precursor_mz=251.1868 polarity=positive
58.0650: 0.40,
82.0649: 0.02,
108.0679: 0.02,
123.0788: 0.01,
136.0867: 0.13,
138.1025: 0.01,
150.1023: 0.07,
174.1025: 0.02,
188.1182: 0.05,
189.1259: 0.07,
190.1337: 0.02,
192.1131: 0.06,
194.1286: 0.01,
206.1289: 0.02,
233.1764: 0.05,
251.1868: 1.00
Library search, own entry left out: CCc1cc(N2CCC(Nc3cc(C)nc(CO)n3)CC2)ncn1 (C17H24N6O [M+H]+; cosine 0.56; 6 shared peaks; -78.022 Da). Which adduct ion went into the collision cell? [M+H]+. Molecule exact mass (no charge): 250.1794. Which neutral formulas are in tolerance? C13H22N4O (+0.6 ppm), C10H23FN4O2 (-3.9 ppm). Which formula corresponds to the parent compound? C13H22N4O. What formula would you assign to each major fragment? 192.1131 C10H14N3O+; 189.1259 C11H15N3+; 150.1023 C8H12N3+; 136.0867 C7H10N3+; 58.0650 C3H8N+. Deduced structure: CCc1cc(N2CCC(O)(CN(C)C)C2)ncn1. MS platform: Orbitrap ID-X. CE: stepped or merged NCE 20/45/60.
